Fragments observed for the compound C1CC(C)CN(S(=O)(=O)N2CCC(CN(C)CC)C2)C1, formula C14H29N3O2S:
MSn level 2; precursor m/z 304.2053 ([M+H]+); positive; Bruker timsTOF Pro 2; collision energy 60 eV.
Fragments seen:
72.081/100 "C4H10N+"
98.096/78 "C6H12N+"
82.065/56 "C5H8N+"
68.050/35 "C4H6N+"
84.080/23 "C5H10N+"
69.070/21 "C5H9+"
112.113/18 "C7H14N+"
83.073/11 "C5H9N+"
70.065/10 "C4H8N+"
67.042/6 "C4H5N+"
81.069/6 "C6H9+"
96.081/6 "C6H10N+"
79.054/4 "C6H7+"
80.048/4 "C5H6N+"
100.113/2 "C6H14N+"
141.140/2 "C8H17N2+"
CCS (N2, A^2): 169.1
